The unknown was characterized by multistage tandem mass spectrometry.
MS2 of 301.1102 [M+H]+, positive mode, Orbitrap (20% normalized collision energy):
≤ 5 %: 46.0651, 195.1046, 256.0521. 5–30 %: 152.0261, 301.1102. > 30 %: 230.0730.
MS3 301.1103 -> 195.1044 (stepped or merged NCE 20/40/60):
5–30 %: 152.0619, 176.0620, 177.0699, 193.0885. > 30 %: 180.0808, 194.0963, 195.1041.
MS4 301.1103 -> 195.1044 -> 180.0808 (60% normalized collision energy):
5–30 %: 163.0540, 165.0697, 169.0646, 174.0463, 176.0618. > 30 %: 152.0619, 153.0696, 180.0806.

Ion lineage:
C17H18ClN2O+ -(C3H5ClNO)-> C14H13N+ -(CH3)-> C13H10N+
1. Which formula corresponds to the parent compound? C17H17ClN2O
2. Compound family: Organoheterocyclic compounds > Benzoxazines
3. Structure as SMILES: CCN=C1Nc2ccc(Cl)cc2C(C)(c2ccccc2)O1
4. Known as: 6-chloro-N-ethyl-4-methyl-4-phenyl-3,1-benzoxazin-2-amine
